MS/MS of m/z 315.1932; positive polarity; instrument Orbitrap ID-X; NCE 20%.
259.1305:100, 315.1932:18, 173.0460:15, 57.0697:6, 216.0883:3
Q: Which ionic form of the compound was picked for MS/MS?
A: [M+H]+
Q: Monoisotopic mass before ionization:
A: 314.1855
Q: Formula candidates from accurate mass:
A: C8H24ClFN10 (+0.4 ppm), C16H22N6O (+1.3 ppm), C21H24F2 (+4.2 ppm); 10 CHNOPSFCl formulas within 5 ppm
Q: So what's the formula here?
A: C16H22N6O
Q: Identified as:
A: 1-tert-butyl-4-[6-(1H-1,2,4-triazol-3-yl)pyridine-3-carbonyl]piperazine
Q: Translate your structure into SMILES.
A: c1nc(-c2ccc(C(=O)N3CCN(C(C)(C)C)CC3)cn2)n[nH]1
